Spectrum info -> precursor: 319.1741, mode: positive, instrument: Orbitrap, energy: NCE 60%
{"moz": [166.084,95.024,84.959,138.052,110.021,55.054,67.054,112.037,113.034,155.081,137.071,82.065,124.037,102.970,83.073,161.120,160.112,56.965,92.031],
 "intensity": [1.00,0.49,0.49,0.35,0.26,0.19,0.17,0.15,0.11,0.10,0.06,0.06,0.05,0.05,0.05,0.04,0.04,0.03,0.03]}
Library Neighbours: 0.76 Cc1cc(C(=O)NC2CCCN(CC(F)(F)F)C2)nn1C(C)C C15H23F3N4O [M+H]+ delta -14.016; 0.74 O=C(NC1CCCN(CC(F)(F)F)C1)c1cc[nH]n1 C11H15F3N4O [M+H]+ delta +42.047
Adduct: [M+H]+
Neutral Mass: 318.1667
Formula: C14H21F3N4O
Rdbe: 5
Smiles: C1C(NC(=O)c2ccn(C(C)C)n2)CCCN1CC(F)(F)F
